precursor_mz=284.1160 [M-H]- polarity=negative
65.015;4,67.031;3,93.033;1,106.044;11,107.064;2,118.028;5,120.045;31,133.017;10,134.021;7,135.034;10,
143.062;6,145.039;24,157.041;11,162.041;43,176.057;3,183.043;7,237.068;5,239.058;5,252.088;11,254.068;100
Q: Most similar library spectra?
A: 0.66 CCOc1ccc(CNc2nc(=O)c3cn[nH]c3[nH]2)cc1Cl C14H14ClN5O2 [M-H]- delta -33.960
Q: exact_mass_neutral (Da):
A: 285.1226
Q: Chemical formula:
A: C14H15N5O2
Q: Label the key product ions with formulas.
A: 254.068 C12H8N5O2-, 252.088 C13H10N5O-, 239.058 C12H7N4O2-, 162.041 C6H4N5O-, 133.017 C5HN4O-
Q: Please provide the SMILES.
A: COc1ccccc1CN(C)c1nc(=O)c2cn[nH]c2[nH]1
Q: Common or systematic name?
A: 6-{[(2-methoxyphenyl)methyl](methyl)amino}-1H,4H,7H-pyrazolo[3,4-d]pyrimidin-4-one
Q: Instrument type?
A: Bruker timsTOF Pro 2
Q: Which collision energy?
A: 40 eV
Q: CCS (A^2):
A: 170.5
